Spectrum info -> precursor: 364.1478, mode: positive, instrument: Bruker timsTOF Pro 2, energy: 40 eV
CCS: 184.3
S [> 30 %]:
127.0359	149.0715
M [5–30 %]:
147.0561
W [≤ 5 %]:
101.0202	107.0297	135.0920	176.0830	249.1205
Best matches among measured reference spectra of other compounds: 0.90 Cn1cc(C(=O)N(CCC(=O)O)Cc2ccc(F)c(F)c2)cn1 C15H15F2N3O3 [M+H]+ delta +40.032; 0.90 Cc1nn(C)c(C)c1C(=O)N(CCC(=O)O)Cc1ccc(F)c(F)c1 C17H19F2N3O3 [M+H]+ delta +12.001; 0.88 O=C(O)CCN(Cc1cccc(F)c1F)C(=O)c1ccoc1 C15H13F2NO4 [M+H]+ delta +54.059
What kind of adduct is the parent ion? [M+H]+
Candidate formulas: C21H21N3OS (0.0 ppm), C10H21ClF3N7O2 (+2.2 ppm), C18H19F2N3O3 (+3.0 ppm), C11H25NO12 (+7.8 ppm), C9H27ClN7O2PS (+8.9 ppm); 82 CHNOPSFCl formulas within 10 ppm
Predicted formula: C18H19F2N3O3
What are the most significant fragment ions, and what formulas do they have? 127.0359 C7H5F2+
Which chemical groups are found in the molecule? carboxylic acid, amide, benzene ring, pyrazole, aryl fluoride
2D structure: O=C(O)CCN(Cc1ccc(F)c(F)c1)C(=O)c1n[nH]c2c1CCCC2
Identify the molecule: 3-{N-[(3,4-difluorophenyl)methyl]-1-(4,5,6,7-tetrahydro-1H-indazol-3-yl)formamido}propanoic acid
